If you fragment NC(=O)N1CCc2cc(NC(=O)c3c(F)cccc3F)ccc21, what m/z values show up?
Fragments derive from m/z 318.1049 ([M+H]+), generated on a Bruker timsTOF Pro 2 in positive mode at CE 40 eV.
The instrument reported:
strong (>30%): 141.015
medium (5-30%): 118.065 133.077 134.060 136.076 273.085 275.100
weak (<5%): 131.061
CCS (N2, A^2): 172.7
